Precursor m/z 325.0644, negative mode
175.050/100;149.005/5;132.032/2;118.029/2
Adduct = [M-H]-
Formula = C17H14N2O3S
Groups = alcohol, benzene ring, furan, thiophene
Smiles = OC(CNc1nc2ccccc2o1)c1ccc(-c2ccco2)s1
Instrument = Orbitrap ID-X
Collision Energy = NCE 20
